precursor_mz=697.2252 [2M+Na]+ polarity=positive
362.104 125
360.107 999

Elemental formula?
C17H23NO2S2
Main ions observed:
360.107 C17H23NNaO2S2+
Ring/double-bond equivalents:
7
MS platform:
Bruker timsTOF Pro 2
Which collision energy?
20 eV
Collision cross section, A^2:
250.1
